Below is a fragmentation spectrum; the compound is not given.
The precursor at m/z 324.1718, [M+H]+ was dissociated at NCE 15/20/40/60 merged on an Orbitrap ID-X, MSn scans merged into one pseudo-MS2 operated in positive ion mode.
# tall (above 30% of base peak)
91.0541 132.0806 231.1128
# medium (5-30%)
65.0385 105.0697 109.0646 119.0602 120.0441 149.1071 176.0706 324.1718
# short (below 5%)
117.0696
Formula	C19H21N3O2
Smiles	CC(=NNC(=O)CCC(=O)Nc1ccccc1)c1ccc(C)cc1
